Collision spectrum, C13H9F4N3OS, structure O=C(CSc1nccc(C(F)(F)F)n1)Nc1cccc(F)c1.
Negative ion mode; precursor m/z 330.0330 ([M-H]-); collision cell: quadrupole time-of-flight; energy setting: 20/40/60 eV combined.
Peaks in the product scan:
30-100%: m/z 256.0508
5-30%: m/z 178.9896 [C5H2F3N2S-] 135.0369
0-5%: m/z 68.9965 [CF3-] 163.0123
Ion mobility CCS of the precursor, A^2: 171.8
